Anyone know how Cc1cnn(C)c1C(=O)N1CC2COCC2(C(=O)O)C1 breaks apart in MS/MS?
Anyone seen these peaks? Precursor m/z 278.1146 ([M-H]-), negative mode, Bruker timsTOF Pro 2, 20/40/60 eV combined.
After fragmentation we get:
peaks:
  - mass: 68.051
    height: 3
    ion: "C4H6N-"
  - mass: 95.062
    height: 19
    ion: "C5H7N2-"
  - mass: 108.046
    height: 6
    ion: "C6H6NO-"
  - mass: 138.067
    height: 6
    ion: "C6H8N3O-"
  - mass: 164.083
    height: 5
    ion: "C8H10N3O-"
  - mass: 204.114
    height: 74
    ion: "C11H14N3O-"
  - mass: 234.125
    height: 59
    ion: "C12H16N3O2-"
  - mass: 278.115
    height: 100
    ion: "C13H16N3O4-"
CCS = 164.3
